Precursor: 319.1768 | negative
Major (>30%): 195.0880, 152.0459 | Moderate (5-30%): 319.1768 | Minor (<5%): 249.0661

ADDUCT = [M-H]-
FORMULA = C16H24N4O3
GROUPS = ester; amide; methoxy; pyrimidine
SMILES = COC(=O)c1nccc(NCCNC(=O)CC2CCCCC2)n1
INSTRUMENT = Orbitrap ID-X
COLLISION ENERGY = NCE 30
